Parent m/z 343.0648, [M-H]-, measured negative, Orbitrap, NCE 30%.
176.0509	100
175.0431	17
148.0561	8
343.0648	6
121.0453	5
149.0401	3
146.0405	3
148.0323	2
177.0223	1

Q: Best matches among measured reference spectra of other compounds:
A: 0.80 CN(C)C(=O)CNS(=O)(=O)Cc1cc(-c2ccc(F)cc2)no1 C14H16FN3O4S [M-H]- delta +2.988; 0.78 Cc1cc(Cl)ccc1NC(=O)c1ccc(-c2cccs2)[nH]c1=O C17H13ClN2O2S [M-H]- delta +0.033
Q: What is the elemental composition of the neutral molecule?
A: C18H14ClFN2O2
Q: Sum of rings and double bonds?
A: 12
Q: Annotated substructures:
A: amide; benzene ring; aryl fluoride; aryl chloride
Q: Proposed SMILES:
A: Cc1c(Cl)cccc1NC(=O)Cc1cc(-c2ccc(F)cc2)on1
